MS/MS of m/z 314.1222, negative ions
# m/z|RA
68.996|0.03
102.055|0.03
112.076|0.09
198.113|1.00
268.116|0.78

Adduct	[M+HCOO]-
Formula	C11H18F3NO3
Fragments	268.116 C11H17F3NO3-, 198.113 C10H16NO3-, 112.076 C6H10NO-, 102.055 C4H8NO2-
Rdbe	2
Smiles	CC(C)(O)C(=O)N1CCCC(O)(C(F)(F)F)CC1
Instrument	Bruker timsTOF Pro 2
Collision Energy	stepped 20/40/60 eV
Ccs	169.4
